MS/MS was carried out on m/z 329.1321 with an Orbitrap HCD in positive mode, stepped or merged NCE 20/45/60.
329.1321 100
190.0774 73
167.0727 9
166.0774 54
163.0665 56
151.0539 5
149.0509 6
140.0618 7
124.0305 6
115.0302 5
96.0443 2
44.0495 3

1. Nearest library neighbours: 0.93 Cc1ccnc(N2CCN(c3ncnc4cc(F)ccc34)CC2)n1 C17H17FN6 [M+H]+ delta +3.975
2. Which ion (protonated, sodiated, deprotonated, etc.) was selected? [M+H]+
3. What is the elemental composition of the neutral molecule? C16H14F2N6
4. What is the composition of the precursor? C16H15F2N6+
5. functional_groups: benzene ring, piperazine, pyrimidine, aryl fluoride
6. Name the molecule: 6-fluoro-4-[4-(5-fluoropyrimidin-2-yl)piperazin-1-yl]quinazoline
7. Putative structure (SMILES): Fc1cnc(N2CCN(c3ncnc4ccc(F)cc34)CC2)nc1
